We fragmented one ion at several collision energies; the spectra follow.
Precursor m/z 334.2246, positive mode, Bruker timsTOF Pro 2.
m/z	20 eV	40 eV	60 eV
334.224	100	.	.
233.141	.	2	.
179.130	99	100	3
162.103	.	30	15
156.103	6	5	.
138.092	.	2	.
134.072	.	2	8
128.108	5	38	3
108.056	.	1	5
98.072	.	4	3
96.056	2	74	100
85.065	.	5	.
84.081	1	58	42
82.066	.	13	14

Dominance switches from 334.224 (C17H28N5O2+) to 96.056 (C4H6N3+) across the collision energy range.
Q: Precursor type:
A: [M+H]+
Q: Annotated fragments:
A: 179.130 C9H15N4+; 162.103 C9H12N3+; 128.108 C7H14NO+; 96.056 C4H6N3+; 84.081 C5H10N+; 82.066 C5H8N+
Q: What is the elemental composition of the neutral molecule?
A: C17H27N5O2
Q: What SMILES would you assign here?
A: CC(NC(=O)C(C)(C)C)C(=O)N1CCC(Nc2cccnn2)CC1
